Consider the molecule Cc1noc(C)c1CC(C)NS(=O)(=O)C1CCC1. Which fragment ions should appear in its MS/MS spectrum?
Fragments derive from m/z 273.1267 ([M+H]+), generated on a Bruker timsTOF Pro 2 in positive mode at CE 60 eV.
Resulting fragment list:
68.050 21
77.039 28
80.050 100
81.057 55
82.065 87
94.065 40
96.082 33
122.060 14
Ion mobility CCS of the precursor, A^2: 157.4
